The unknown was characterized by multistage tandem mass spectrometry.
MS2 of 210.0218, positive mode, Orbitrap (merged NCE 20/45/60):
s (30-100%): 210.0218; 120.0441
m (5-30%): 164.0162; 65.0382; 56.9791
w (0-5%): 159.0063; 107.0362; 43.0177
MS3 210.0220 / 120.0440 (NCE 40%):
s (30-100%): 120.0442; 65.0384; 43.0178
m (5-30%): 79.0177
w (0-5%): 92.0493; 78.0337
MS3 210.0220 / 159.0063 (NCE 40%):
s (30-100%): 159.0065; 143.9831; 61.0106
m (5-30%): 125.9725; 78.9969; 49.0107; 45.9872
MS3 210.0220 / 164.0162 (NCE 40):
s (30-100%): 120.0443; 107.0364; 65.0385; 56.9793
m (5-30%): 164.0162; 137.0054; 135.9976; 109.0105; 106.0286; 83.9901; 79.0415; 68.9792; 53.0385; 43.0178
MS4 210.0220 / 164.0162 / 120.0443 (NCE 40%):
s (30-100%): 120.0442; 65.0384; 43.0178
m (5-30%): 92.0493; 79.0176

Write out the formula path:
C9H8NO3S+, minus CH2O2 gives C8H6NOS+, minus CS gives C7H6NO+
{"adduct": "[M+H]+", "formula": "C9H7NO3S", "smiles": "Cc1ccc(-c2nc(C(=O)O)cs2)o1"}
